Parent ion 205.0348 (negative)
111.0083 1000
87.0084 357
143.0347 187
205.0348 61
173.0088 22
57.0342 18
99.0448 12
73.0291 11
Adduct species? [M-H]-
Formula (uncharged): C7H10O7
Which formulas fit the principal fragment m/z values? 143.0347 C6H7O4-; 111.0083 C5H3O3-; 87.0084 C3H3O3-
Chemical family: Tricarboxylic acids and derivatives
NPClassifier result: Fatty acids; Fatty Acids and Conjugates
Canonical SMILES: COC(=O)CC(O)(CC(=O)O)C(=O)O
Which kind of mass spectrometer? Orbitrap ID-X
Collision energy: 20% (normalized)
